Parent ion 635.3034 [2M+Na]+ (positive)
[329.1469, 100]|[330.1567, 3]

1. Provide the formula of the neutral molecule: C16H22N2O4
2. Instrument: Bruker timsTOF Pro 2
3. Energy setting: 40 eV
